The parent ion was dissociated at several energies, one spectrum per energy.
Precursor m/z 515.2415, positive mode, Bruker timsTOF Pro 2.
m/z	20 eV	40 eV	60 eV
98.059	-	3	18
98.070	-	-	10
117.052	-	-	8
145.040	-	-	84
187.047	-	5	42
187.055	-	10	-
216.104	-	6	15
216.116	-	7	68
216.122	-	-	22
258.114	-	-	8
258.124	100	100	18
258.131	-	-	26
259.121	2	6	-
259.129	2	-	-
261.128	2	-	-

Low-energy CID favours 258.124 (C14H16N3O2+), whereas high-energy CID favours 145.040 (C8H5N2O+).
{"adduct": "[2M+H]+", "fragments": "258.124 C14H16N3O2+; 145.040 C8H5N2O+; 98.059 C5H8NO+", "formula": "C14H15N3O2", "smiles": "Cc1nc(-c2cccc(C(=O)N3CCCC3)c2)no1", "name": "5-methyl-3-[3-(pyrrolidine-1-carbonyl)phenyl]-1,2,4-oxadiazole"}
